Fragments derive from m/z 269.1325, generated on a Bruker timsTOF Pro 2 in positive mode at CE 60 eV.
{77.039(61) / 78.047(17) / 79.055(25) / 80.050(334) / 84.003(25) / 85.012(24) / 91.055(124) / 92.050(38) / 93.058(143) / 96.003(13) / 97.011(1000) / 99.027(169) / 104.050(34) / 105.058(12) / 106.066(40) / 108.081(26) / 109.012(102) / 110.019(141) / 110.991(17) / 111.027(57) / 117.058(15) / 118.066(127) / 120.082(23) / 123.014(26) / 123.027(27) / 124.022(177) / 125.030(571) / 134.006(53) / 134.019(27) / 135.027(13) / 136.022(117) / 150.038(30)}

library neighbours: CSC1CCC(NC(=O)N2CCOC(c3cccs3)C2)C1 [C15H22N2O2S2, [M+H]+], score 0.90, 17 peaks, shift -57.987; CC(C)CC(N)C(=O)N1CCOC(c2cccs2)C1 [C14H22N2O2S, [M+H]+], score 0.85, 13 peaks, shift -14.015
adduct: [M+H]+
formula: C13H20N2O2S
fragments: 125.030 C6H7NS+; 97.011 C5H5S+; 80.050 C5H6N+
rdbe: 5
smiles: CC(C)(C)NC(=O)N1CCOC(c2cccs2)C1
